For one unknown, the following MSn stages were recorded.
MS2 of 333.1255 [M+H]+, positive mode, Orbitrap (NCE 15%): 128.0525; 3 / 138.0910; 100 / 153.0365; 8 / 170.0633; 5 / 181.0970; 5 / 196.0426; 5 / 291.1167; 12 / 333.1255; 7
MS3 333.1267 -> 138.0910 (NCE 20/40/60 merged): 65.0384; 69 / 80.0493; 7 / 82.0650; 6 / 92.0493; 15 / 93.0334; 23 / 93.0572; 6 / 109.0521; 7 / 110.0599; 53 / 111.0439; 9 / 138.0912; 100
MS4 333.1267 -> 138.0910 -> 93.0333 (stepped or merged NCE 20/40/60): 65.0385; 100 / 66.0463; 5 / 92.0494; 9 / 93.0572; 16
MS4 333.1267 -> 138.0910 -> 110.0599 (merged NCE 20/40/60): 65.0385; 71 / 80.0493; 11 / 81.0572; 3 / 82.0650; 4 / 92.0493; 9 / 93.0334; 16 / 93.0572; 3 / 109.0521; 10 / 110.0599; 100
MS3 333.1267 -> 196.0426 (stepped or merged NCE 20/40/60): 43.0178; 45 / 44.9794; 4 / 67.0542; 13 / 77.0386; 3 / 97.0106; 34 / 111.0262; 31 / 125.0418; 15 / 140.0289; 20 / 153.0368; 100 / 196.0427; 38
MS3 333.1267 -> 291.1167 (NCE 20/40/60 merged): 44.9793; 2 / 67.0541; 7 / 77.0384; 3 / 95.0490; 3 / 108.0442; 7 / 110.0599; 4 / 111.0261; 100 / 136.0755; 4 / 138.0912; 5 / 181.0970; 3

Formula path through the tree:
C17H21N2O3S+ -(C9H9NO2S)-> C8H12NO+ -(C2H7N)-> C6H5O+
C17H21N2O3S+ -(C9H9NO2S)-> C8H12NO+ -(C2H4)-> C6H8NO+
C17H21N2O3S+ -(C8H11NO)-> C9H10NO2S+
C17H21N2O3S+ -(C2H2O)-> C15H19N2O2S+
- Assigned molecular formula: C17H20N2O3S
- Annotation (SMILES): c1(OCC)ccc(NC(=O)NCCc2ccc(C(C)=O)s2)cc1
